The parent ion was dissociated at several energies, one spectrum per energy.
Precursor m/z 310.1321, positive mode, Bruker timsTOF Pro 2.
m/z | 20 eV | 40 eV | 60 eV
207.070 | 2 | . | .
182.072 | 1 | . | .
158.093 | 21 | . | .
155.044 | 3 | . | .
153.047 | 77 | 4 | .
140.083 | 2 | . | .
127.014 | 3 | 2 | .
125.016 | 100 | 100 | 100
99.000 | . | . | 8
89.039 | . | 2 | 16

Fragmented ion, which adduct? [M+NH4]+
Predicted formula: C15H17ClN2O2
What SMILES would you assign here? CN1C(=O)CCCC1C(=O)N1CCc2cc(Cl)ccc21
